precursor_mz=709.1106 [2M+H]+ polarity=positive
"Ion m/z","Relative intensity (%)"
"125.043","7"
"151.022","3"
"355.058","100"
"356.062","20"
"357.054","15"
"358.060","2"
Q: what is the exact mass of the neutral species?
354.0508
Molecular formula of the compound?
C15H15FN2O3S2
Substructure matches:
amide, aniline nitrogen, sulfonamide, benzene ring, thiophene, aryl fluoride
Candidate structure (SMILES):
CS(=O)(=O)Nc1cc(NC(=O)c2cc3c(s2)CCC3)ccc1F
Instrument:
Bruker timsTOF Pro 2
CE:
40 eV
Collision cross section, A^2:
239.0
